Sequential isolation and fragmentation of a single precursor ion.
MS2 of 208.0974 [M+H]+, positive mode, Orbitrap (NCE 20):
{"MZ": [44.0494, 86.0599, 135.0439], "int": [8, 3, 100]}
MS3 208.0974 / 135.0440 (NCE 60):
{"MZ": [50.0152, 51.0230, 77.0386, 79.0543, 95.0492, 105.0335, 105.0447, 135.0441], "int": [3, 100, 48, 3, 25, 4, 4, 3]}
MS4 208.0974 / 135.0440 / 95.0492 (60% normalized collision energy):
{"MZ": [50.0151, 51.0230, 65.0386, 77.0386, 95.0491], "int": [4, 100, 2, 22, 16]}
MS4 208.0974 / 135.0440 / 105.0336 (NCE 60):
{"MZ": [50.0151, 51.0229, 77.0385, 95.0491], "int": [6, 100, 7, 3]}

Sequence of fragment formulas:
C11H14NO3+, minus C3H7NO gives C8H7O2+, minus C2O gives C6H7O+
C11H14NO3+, minus C3H7NO gives C8H7O2+, minus CH2O gives C7H5O+
- Which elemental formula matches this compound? C11H13NO3
- State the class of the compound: Benzodioxoles
- What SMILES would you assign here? C(C)(=O)N(C)Cc1ccc2c(c1)OCO2
